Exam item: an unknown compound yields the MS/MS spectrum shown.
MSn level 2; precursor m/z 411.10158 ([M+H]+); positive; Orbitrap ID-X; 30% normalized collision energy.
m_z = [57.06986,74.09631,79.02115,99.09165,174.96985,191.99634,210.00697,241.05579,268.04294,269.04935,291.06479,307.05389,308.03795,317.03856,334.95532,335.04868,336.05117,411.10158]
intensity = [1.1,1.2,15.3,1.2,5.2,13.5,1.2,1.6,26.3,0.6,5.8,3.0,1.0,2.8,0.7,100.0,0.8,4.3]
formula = C21H18N2O5S
groups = ester, methoxy, benzene ring, pyridine
smiles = c1ncccc1C1C(C(=O)OCCOC)=C(N)Oc2c1c(=O)sc1ccccc21
